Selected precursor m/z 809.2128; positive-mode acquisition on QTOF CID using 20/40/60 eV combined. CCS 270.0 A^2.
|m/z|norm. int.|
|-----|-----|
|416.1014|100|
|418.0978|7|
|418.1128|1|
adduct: [2M+Na]+
formula: C16H19N5O5S
